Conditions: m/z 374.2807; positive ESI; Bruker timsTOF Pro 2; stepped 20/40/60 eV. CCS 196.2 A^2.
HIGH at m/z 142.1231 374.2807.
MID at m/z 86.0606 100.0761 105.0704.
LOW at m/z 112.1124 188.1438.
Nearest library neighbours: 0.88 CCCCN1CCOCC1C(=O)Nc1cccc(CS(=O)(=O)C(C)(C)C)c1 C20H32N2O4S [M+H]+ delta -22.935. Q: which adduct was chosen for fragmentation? [M+H]+. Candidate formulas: C15H35N9S (-0.5 ppm), C22H35N3O2 (+1.3 ppm), C17H36ClN7 (+3.6 ppm), C17H35F4N3O (+4.8 ppm), C27H35N (-9.4 ppm); 15 CHNOPSFCl formulas within 10 ppm. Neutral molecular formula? C22H35N3O2. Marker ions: 100.0761 = methylene-morpholinium. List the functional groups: amide; tertiary amine; benzene ring; piperidine; morpholine. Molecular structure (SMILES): CCCCN1CCOCC1C(=O)NC1CCN(Cc2cccc(C)c2)CC1.
